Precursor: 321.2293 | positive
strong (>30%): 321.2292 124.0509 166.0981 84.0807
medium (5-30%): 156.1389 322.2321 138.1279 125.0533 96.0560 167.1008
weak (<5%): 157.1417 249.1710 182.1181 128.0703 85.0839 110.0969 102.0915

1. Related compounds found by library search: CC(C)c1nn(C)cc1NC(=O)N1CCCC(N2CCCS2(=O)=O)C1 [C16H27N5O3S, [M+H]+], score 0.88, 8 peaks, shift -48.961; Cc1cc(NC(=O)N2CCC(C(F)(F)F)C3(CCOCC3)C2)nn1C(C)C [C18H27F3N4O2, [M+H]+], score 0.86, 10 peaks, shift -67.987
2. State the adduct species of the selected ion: [M+H]+
3. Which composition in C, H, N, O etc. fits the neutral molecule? C17H28N4O2
4. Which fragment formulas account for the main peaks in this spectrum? 166.0981 C8H12N3O+, 124.0509 C5H6N3O+, 84.0807 C5H10N+
5. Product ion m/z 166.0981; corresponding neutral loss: C9H17NO
6. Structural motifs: urea, piperidine, pyrazole
7. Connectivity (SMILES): Cc1cc(NC(=O)N2CCC(OC3CCC3)CC2)nn1C(C)C
8. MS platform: Bruker timsTOF Pro 2
9. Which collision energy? stepped 20/40/60 eV
10. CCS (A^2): 188.0
